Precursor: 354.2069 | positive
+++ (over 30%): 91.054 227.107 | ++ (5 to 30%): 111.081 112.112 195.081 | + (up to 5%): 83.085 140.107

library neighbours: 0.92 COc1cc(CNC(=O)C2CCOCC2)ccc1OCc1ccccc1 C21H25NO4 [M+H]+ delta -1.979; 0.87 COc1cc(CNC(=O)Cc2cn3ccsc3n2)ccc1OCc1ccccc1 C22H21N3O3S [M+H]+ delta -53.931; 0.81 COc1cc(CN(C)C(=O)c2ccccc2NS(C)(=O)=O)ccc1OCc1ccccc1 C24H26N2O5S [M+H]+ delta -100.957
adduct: [M+H]+
candidate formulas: C22H27NO3 (+1.5 ppm), C14H31N3O5S (+3.3 ppm), C15H32FN3OS2 (+7.2 ppm), C12H31N7OS2 (-10.0 ppm); 34 CHNOPSFCl formulas within 10 ppm
formula: C22H27NO3
fragments: 227.107 C15H15O2+, 195.081 C14H11O+, 112.112 C7H14N+, 111.081 C7H11O+, 91.054 C7H7+, 83.085 C6H11+
diagnostic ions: 91.054 = benzyl/tropylium
smiles: O(C)c1cc(CNC(=O)C2CCCCC2)ccc1OCc1ccccc1
instrument: Bruker timsTOF Pro 2
collision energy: 20 eV
ccs: 195.8
